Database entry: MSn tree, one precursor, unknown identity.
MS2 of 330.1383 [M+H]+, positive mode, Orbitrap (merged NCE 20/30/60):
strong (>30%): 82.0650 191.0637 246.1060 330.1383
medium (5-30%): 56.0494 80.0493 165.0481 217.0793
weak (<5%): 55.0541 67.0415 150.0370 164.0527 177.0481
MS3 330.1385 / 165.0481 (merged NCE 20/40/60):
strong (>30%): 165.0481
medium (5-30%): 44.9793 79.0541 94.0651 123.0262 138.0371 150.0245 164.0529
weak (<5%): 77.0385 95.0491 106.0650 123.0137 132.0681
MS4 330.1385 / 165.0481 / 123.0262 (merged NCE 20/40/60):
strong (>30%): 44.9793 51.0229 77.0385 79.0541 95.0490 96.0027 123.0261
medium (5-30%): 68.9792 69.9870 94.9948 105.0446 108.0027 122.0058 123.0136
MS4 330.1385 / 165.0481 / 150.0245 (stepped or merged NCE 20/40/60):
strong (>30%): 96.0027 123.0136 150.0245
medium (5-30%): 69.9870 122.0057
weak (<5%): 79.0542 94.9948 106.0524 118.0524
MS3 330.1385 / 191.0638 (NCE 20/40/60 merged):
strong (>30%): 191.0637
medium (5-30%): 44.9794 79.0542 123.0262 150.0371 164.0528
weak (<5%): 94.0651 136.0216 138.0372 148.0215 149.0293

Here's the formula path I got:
C16H20N5OS+, minus C8H11N3O gives C8H9N2S+, minus CH2N2 gives C7H7S+
C16H20N5OS+, minus C8H11N3O gives C8H9N2S+, minus CH3 gives C7H6N2S+
C16H20N5OS+, minus C6H9N3O gives C10H11N2S+
- Top-ranked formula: C16H19N5OS
- SMILES: c1cc(C)c2nc(N3CCN(Cc4nnc(C)o4)CC3)sc2c1
